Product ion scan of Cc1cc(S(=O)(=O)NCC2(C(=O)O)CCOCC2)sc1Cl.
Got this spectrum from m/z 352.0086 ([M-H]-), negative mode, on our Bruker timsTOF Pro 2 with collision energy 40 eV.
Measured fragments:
209.946 100 C5H5ClNO2S2-
173.969 35 C5H4NO2S2-
77.967 12 NO2S-
110.007 3
Ion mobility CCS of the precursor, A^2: 173.1
